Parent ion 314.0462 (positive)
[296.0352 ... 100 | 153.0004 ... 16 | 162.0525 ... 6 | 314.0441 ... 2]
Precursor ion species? [M+H]+
Exact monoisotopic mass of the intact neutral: 313.0384
So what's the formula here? C14H10F3NO2S
Main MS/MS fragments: 296.0352 C14H9F3NOS+, 162.0525 C7H7F3N+, 153.0004 C7H5O2S+
Please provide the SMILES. Nc1cc(C(F)(F)F)ccc1Sc1ccccc1C(=O)O
Which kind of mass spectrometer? Orbitrap ID-X
Collision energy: 20% (normalized)
